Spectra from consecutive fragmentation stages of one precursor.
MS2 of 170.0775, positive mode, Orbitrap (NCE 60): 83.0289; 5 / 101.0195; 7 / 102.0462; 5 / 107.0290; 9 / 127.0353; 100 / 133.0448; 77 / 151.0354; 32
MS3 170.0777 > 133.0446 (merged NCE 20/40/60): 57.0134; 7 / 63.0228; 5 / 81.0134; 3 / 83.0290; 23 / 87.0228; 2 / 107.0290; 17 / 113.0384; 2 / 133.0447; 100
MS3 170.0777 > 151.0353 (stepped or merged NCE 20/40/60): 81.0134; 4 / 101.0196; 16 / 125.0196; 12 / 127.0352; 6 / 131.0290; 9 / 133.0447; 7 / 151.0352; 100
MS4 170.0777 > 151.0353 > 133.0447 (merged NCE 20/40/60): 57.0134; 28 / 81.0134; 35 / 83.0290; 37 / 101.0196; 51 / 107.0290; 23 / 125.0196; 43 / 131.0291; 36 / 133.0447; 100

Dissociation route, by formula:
C9H10F2N+ -(FH4N)-> C9H6F+
C9H10F2N+ -(H5N)-> C9H5F2+
Question: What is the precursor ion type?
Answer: [M+H]+
Question: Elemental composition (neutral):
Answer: C9H9F2N
Question: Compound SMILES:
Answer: NC1CC1c1ccc(F)c(F)c1
